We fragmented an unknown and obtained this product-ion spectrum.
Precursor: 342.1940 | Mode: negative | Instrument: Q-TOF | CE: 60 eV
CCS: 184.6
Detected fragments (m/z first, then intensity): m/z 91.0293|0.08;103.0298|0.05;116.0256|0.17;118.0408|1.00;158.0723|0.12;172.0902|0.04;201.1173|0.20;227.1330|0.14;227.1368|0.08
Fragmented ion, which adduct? [M-H]-
What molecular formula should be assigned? C18H25N5O2
Predicted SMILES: CC(C(=O)N1CCOCC1)N1CCC(CNc2ccc(C#N)cn2)C1
